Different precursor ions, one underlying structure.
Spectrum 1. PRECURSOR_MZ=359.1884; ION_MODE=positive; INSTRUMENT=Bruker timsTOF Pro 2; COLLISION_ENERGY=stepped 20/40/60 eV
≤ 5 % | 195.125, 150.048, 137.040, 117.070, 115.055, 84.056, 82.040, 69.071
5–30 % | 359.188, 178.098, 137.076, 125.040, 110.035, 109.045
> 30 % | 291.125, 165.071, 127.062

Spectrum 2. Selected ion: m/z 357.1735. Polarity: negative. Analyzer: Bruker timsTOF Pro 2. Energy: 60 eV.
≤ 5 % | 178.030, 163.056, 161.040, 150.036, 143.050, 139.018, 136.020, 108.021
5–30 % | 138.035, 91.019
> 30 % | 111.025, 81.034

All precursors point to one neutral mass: 358.1811 from 359.1884 as [M+H]+; 358.1808 from 357.1735 as [M-H]-.
formula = C19H23FN4O2
fragments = from the [M-H]- precursor, 163.056 C10H8FO-, 111.025 C6H4FO-, 108.021 C4H2N3O-, 91.019 C6H3O-, 81.034 C5H5O-
smiles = CC(C1CC1)n1cc(NC(=O)NC2CCCOc3cc(F)ccc32)cn1
